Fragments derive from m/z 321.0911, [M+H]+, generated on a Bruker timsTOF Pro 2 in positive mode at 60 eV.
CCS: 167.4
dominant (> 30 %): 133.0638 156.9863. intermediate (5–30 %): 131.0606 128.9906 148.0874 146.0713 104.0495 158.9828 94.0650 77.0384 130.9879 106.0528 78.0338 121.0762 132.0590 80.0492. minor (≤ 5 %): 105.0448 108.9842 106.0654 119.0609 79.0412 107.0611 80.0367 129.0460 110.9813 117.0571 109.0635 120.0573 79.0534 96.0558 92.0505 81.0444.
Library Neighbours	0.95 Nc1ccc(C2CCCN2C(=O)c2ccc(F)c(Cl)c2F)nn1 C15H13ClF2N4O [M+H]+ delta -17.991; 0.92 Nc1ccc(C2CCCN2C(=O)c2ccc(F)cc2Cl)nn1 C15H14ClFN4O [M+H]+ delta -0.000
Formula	C15H14ClFN4O
Groups	amide; benzene ring; pyrrolidine; aryl fluoride; aryl chloride
Smiles	Nc1ccc(C2CCCN2C(=O)c2c(F)cccc2Cl)nn1
